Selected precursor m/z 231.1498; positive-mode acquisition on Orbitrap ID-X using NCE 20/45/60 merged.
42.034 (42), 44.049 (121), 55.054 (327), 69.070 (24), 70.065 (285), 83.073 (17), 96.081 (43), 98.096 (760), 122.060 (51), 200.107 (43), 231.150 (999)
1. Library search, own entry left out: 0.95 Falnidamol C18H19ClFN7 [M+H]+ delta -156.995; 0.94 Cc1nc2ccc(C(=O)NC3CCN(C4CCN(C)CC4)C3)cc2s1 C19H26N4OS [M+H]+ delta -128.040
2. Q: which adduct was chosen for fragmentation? [M+H]+
3. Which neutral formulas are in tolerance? C11H19FN2O2 (-2.3 ppm), C14H18N2O (+2.7 ppm), C12H23O2P (-4.5 ppm)
4. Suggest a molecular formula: C14H18N2O
5. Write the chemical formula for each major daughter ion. 200.107 C13H14NO+, 98.096 C6H12N+, 96.081 C6H10N+, 70.065 C4H8N+, 55.054 C4H7+, 44.049 C2H6N+, 42.034 C2H4N+
6. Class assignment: Hydroxyindoles
7. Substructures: phenol, tertiary amine, benzene ring, indole, piperidine
8. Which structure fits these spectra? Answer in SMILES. N1(C)CCC(c2c[nH]c3ccc(O)cc23)CC1
